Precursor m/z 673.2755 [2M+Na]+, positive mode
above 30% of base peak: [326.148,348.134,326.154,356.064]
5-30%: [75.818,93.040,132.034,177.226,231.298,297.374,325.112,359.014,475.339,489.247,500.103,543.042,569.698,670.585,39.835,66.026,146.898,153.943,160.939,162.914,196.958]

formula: C18H19N3O3
precursor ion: C36H38N6NaO6+
rdbe: 11
smiles: O=C(Cc1coc2ccccc12)N1CCCCCC1c1ncon1
instrument: Bruker timsTOF Pro 2
collision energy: 20 eV
ccs: 231.3
